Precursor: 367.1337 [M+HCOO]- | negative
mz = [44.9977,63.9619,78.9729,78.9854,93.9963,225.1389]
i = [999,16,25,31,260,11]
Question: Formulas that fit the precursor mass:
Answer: C16H22N2O3S (+1.2 ppm), C14H27O4PS (-3.9 ppm), C17H15FN6 (+4.0 ppm), C13H20F2N2O5 (+4.6 ppm); 23 CHNOPSFCl formulas within 5 ppm
Question: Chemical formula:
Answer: C16H22N2O3S
Question: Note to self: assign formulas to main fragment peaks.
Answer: 93.9963 CH4NO2S-; 78.9854 CH3O2S-
Question: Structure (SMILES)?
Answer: S(C)(=O)(=O)N1CCC(C(=O)NC2(c3ccccc3)CC2)CC1
Question: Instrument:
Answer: Orbitrap ID-X
Question: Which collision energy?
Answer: 60% (normalized)
